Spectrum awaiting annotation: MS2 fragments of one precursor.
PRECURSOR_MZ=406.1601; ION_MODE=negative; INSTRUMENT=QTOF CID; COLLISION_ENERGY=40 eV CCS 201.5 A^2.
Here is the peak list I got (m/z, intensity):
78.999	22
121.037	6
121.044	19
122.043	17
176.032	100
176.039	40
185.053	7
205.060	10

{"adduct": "[M+HCOO]-", "formula": "C16H22F3N3O3", "smiles": "COC1CCC(NC(=O)NCc2ccc(OCC(F)(F)F)nc2)CC1"}
